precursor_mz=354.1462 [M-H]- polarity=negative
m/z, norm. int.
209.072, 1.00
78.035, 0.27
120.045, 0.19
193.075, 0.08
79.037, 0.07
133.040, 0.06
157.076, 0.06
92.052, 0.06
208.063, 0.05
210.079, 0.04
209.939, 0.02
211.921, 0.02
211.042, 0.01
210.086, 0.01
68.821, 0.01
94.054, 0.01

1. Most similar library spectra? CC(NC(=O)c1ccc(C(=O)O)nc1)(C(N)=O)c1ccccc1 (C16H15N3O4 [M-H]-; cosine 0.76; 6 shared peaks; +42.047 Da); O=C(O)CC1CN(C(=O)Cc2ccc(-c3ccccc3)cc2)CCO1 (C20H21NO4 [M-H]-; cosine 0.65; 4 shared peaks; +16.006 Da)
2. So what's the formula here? C19H21N3O4
3. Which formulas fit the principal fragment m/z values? 209.072 C13H9N2O-, 157.076 C10H9N2-, 133.040 C7H5N2O-, 92.052 C6H6N-, 78.035 C5H4N-
4. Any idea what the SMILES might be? O=C(NC(CN1CCOCC1)c1ccccc1)c1ccc(C(=O)O)nc1
5. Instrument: Bruker timsTOF Pro 2
6. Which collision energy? 60 eV
7. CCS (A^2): 189.2
